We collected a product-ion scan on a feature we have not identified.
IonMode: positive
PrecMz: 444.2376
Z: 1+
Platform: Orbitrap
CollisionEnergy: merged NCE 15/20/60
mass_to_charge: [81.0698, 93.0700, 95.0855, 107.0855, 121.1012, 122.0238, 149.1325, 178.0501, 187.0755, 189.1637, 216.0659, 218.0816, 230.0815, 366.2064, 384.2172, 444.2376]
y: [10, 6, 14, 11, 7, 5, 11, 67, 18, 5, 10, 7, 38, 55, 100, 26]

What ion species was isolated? [M+H]+
exact_mass_neutral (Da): 443.2308
Which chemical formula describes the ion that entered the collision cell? C25H34NO6+
Base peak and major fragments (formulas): 384.2172 C23H30NO4+, 366.2064 C23H28NO3+, 230.0815 C13H12NO3+, 187.0755 C12H11O2+, 178.0501 C9H8NO3+
Empirical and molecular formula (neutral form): C25H33NO6
Unsaturation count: 10
Proposed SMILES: C1(O)CC2(C)C(CCC(C)C23Cc2c(O)cc4c(c2O3)CNC4=O)C(C)(C)C1OC(C)=O
Name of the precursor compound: Chartarlactam K
